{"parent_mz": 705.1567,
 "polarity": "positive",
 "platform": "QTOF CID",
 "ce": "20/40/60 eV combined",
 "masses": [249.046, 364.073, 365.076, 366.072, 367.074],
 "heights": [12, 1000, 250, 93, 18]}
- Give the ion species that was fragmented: [2M+Na]+
- Chemical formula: C17H15N3O3S
- Calculate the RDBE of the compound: 12
